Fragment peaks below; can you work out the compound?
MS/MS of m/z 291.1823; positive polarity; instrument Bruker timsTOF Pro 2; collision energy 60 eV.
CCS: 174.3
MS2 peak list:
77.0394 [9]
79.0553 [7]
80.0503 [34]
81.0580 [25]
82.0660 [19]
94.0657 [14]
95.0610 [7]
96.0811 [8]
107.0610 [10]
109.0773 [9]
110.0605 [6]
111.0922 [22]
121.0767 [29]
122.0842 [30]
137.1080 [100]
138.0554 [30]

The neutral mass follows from [M+H]+ as 291.1823 - 1.0073 = 290.1750 Da.
Even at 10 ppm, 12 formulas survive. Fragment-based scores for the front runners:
C8H22N10S +0.2 ppm, 85%
C15H22N4O2 +2.6 ppm, 96%
C8H19FN10O +7.9 ppm, 91%
C10H20F2N8 -9.9 ppm, 85%
Record: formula C15H22N4O2; mass accuracy +2.6 ppm; RDBE 7; chosen by fragment support.
Interpretation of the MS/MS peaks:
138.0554 C7H8NO2+, loss of C8H15N3
137.1080 C8H13N2+, loss of C7H10N2O2
122.0842 C7H10N2+, loss of C8H13N2O2
121.0767 C7H9N2+, loss of C8H14N2O2
111.0922 C6H11N2+, loss of C9H12N2O2
94.0657 C6H8N+, loss of C9H15N3O2
82.0660 C5H8N+, loss of C10H15N3O2
81.0580 C5H7N+, loss of C10H16N3O2
80.0503 C5H6N+, loss of C10H17N3O2
In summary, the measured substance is CC(C)c1ocnc1C(=O)NC(C)c1c(C)nn(C)c1C, of composition C15H22N4O2.
